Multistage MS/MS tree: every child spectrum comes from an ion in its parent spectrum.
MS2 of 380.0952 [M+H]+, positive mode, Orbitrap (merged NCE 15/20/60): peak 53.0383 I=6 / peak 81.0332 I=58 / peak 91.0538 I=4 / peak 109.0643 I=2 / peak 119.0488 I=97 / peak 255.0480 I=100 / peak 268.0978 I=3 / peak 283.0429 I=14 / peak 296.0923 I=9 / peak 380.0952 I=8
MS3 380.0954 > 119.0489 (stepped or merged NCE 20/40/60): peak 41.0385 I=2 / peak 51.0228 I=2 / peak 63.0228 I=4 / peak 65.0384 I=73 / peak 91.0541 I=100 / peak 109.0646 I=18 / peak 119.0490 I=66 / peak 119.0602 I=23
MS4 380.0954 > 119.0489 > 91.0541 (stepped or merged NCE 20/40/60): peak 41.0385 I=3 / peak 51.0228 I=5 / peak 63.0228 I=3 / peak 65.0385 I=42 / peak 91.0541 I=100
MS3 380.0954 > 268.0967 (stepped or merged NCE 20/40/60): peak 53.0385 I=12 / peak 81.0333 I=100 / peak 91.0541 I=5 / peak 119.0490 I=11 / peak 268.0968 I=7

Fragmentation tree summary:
C21H18NO4S+ -(C13H11NO3S)-> C8H7O+ -(CO)-> C7H7+
C21H18NO4S+ -(C5H4OS)-> C16H14NO3+
Question: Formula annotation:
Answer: C21H17NO4S
Question: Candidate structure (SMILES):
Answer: Cc1ccc(C(O)=C2C(=O)C(=O)N(Cc3ccco3)C2c2cccs2)cc1
